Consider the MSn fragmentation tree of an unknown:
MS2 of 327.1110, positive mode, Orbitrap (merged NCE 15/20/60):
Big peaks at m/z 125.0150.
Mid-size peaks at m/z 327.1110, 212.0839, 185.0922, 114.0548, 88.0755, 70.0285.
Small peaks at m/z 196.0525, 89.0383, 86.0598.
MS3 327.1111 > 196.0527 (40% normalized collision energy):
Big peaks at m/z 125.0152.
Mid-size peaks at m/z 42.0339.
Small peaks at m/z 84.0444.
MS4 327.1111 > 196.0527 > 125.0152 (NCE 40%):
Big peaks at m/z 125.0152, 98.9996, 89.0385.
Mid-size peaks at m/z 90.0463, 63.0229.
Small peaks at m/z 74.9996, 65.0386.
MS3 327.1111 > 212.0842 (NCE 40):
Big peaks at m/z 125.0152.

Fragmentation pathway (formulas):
C15H20ClN2O4+ -(C5H9NO3)-> C10H11ClNO+ -(C3H5NO)-> C7H6Cl+
Question: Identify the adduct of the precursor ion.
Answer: [M+H]+
Question: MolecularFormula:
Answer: C15H19ClN2O4
Question: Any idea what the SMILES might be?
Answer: O=C(O)CCN(Cc1ccc(Cl)cc1)C(=O)N1CCOCC1
